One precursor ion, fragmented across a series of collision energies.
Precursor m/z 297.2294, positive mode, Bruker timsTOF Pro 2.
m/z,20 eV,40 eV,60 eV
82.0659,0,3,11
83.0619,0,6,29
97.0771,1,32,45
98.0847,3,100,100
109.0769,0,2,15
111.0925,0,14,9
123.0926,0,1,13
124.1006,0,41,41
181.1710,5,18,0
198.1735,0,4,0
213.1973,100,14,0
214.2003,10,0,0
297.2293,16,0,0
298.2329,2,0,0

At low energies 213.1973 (C12H25N2O+) dominates the spectrum; 98.0847 (C5H10N2+) does so at high energies.
State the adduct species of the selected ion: [M+H]+
Which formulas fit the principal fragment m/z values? 213.1973 C12H25N2O+, 181.1710 C11H21N2+, 124.1006 C7H12N2+, 123.0926 C7H11N2+, 111.0925 C6H11N2+, 109.0769 C6H9N2+, 98.0847 C5H10N2+, 97.0771 C5H9N2+
Best-fit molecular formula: C15H28N4O2
Can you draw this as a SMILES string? CCC(C)C(CN1CCN(C)C(c2nc(C)no2)C1)OC
